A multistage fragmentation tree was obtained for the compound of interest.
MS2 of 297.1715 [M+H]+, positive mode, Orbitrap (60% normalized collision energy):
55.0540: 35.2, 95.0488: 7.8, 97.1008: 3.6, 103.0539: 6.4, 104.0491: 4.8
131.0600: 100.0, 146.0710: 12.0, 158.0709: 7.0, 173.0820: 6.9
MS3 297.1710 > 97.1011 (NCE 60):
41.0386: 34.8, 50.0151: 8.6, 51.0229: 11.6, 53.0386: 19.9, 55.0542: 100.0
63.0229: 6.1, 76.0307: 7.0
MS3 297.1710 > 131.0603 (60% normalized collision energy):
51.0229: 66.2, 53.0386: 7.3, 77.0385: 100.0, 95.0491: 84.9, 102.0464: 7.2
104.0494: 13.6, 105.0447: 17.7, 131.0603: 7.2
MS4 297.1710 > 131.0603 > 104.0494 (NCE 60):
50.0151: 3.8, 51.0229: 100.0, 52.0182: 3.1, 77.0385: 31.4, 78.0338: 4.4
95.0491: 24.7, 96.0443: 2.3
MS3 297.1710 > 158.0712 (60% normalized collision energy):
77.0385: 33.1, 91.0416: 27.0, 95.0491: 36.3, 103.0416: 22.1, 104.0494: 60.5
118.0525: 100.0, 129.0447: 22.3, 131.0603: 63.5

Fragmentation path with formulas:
C17H21N4O+ -(C10H8N4O)-> C7H13+
C17H21N4O+ -(C9H14N2O)-> C8H7N2+ -(CHN)-> C7H6N+
formula: C17H20N4O
smiles: CC1(C)CCCC1c1nc(Cc2ccc3cn[nH]c3c2)no1
